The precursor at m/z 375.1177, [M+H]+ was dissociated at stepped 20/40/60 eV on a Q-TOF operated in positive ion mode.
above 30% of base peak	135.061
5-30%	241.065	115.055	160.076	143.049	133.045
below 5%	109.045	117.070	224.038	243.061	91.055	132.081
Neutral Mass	374.1100
Formula	C19H19FN2O3S
Smiles	NS(=O)(=O)c1cc(C(=O)NC2CCc3cc(F)ccc32)cc2c1CCC2
